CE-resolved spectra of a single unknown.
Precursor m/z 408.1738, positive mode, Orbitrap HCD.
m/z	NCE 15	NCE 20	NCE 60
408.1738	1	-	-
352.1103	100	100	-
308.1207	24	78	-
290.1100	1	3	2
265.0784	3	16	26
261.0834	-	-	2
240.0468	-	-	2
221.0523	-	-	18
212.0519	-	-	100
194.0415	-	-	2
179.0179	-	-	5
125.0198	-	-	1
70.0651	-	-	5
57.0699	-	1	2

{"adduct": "[M+H]+", "fragments": "352.1103 C16H16F2N3O4+; 308.1207 C15H16F2N3O2+; 265.0784 C13H11F2N2O2+; 221.0523 C11H7F2N2O+", "formula": "C20H23F2N3O4", "smiles": "C(=O)(OC(C)(C)C)N1CCN(C(=O)c2cc(OC)c3cc(F)cc(F)c3n2)CC1"}
